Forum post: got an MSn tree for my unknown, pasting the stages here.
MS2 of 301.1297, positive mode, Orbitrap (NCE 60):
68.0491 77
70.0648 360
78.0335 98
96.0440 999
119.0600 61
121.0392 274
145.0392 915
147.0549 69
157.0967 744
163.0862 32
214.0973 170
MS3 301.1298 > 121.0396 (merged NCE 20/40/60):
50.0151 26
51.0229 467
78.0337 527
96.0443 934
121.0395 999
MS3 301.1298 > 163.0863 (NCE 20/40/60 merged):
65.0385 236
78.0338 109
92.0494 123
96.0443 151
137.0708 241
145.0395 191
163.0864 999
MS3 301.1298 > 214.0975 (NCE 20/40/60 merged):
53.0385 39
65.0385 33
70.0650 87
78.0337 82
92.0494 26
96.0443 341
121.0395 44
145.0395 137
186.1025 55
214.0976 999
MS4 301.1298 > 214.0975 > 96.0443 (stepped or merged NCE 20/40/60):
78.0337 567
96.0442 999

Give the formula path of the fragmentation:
C15H17N4O3+ -(C9H12N2O2)-> C6H5N2O+
C15H17N4O3+ -(C3H5NO2)-> C12H12N3O+ -(C7H6N2)-> C5H6NO+
adduct: [M+H]+
formula: C15H16N4O3
smiles: O=C1OCCN1C1CCN(c2cc(=O)n3ccccc3n2)C1
